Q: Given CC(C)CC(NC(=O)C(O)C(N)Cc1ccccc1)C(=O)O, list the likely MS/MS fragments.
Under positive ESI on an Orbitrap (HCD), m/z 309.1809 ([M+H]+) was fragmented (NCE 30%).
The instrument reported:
large (above 30% of base peak): [120.081 [C8H10N+]]
medium (5-30%): [86.096 [C5H12N+],144.102 [C7H14NO2+]]
small (below 5%): [132.102 [C6H14NO2+],150.091 [C9H12NO+]]
